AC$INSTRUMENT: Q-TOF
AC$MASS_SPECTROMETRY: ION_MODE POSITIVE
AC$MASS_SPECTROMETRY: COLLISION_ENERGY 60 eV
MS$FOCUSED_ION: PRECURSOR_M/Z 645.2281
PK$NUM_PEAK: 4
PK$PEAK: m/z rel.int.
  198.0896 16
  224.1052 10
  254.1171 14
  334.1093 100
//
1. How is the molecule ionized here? [2M+Na]+
2. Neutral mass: 311.1191
3. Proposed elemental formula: C15H21NO4S
4. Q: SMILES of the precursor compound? COc1ccc(C)c2c1N(C(=O)C(C)S(C)(=O)=O)CCC2
